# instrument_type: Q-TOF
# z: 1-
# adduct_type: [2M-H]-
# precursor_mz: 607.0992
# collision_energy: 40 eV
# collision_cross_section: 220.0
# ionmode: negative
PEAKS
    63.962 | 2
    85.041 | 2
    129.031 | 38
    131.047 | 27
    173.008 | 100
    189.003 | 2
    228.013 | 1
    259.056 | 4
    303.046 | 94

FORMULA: C11H13FN2O5S
FRAGMENTS: 259.056 C10H12FN2O3S-; 173.008 C7H6FO2S-; 131.047 C4H7N2O3-; 129.031 C4H5N2O3-
RDBE: 6
NAME: 2-{2-[(4-fluorophenyl)methanesulfonamido]acetamido}acetic acid
SMILES: O=C(O)CNC(=O)CNS(=O)(=O)Cc1ccc(F)cc1
